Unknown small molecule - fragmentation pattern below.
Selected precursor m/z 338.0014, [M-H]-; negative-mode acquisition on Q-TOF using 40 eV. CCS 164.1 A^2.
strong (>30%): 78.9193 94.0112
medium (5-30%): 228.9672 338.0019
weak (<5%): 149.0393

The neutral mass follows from [M-H]- as 338.0014 + 1.0073 = 339.0087 Da.
The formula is C12H13BrF3NO2 (+1.5 ppm, RDBE 5).
Breaking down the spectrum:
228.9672 C9H7BrFO-, loss of C3H5F2NO
94.0112 C2H2F2NO-, loss of C10H10BrFO
78.9193 Br-, loss of C12H12F3NO2; bromide
Solution: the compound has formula C12H13BrF3NO2 and SMILES O=C(NCC(CO)Cc1ccc(F)c(Br)c1)C(F)F.
